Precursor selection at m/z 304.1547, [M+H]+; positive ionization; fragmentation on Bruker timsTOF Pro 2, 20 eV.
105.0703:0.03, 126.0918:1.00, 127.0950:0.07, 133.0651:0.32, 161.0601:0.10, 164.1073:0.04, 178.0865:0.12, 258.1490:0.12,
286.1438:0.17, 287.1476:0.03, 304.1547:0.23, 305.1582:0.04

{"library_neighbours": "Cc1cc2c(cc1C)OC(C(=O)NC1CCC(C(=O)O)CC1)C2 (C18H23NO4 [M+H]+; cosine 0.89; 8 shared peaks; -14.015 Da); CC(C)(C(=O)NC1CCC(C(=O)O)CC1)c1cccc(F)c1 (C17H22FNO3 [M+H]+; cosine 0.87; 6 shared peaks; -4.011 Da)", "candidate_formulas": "C17H21NO4 (+1.2 ppm), C10H18F5N5 (-2.7 ppm), C11H22N5O3P (+4.6 ppm); 23 CHNOPSFCl formulas within 10 ppm", "formula": "C17H21NO4", "fragments": "286.1438 C17H20NO3+; 258.1490 C16H20NO2+; 178.0865 C10H12NO2+; 133.0651 C9H9O+; 126.0918 C7H12NO+", "rdbe": "8", "groups": "carboxylic acid; amide; benzene ring", "name": "4-(1-phenoxycyclopropaneamido)cyclohexane-1-carboxylic acid", "smiles": "O=C(O)C1CCC(NC(=O)C2(Oc3ccccc3)CC2)CC1"}
